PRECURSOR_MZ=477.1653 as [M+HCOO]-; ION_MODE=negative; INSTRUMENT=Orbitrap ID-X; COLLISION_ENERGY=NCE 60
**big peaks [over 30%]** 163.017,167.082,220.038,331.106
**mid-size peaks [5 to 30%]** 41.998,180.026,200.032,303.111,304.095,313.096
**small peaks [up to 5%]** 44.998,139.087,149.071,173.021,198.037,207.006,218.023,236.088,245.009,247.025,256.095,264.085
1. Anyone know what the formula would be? C20H24F4N2O4
2. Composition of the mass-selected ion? C21H25F4N2O6-
3. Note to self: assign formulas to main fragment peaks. 44.998 CHO2-, 41.998 CNO-
4. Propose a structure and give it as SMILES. c1cc(F)c(C(F)(F)F)cc1C(=O)CNC(=O)C1CCN(C(=O)OC(C)(C)C)CC1
